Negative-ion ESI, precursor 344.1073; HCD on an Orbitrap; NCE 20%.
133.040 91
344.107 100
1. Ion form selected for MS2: [M-H]-
2. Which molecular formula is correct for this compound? C17H19N3O3S
3. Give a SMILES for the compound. Cc1ccc(S(=O)(=O)NCCn2cc(-c3ccco3)cn2)cc1C
